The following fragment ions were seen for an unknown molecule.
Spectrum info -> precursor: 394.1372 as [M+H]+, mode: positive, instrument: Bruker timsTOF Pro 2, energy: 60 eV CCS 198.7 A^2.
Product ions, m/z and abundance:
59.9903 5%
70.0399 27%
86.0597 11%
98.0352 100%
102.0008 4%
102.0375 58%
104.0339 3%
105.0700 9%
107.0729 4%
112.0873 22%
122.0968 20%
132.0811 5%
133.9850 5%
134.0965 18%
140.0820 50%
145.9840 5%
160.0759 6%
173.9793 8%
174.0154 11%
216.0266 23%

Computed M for [M+H]+: 394.1372 - 1.0073 = 393.1299
Exam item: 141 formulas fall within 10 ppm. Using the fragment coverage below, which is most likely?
C14H24FN5O3S2 -1.4 ppm, 100%
C17H23N5O2S2 +1.5 ppm, 100%
C12H18F3N9OS -2.0 ppm, 86%
C16H25ClFN3O3S +2.6 ppm, 99%
Candidate C17H23N5O2S2 preferred (+1.5 ppm, RDBE 9); candidates such as C14H24FN5O3S2 achieve the same coverage only with more heteroatom kinds.
Fragment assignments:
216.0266 C7H10N3OS2+, loss of C10H14N2O
174.0154 C5H8N3S2+, loss of C12H16N2O2
173.9793 C4H4N3OS2+, loss of C13H20N2O
160.0759 C10H10NO+, loss of C7H14N4OS2
134.0965 C9H12N+, loss of C8H12N4O2S2
133.9850 C2H4N3S2+, loss of C15H20N2O2
132.0811 C9H10N+, loss of C8H14N4O2S2
122.0968 C8H12N+, loss of C9H12N4O2S2
105.0700 C8H9+, loss of C9H15N5O2S2
Bond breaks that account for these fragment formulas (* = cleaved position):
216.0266 *C(=O)CSc1nnc(NC(C)C)s1
174.0154 *Sc1nnc(NC(C)C)s1
160.0759 *CC(=O)Nc1cccc(C)c1C
133.9850 *Nc1nnc(S*)s1
Record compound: N-{[(2,3-dimethylphenyl)carbamoyl]methyl}-2-({5-[(propan-2-yl)amino]-1,3,4-thiadiazol-2-yl}sulfanyl)acetamide [C17H23N5O2S2] Cc1cccc(NC(=O)CNC(=O)CSc2nnc(NC(C)C)s2)c1C
